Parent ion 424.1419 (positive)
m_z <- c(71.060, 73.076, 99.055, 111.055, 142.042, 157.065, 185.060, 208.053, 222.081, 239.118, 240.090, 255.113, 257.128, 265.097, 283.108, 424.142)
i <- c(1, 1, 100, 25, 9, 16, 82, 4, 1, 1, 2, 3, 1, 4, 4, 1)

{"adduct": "[M+H]+", "formula": "C23H22ClN3O3", "rdbe": "14", "groups": "amide; benzene ring; aryl chloride", "smiles": "CC(CC(=O)Nc1cccc(Cl)c1C)=NNC(=O)COc1ccc2ccccc2c1", "instrument": "Orbitrap ID-X", "collision_energy": "20% (normalized)"}
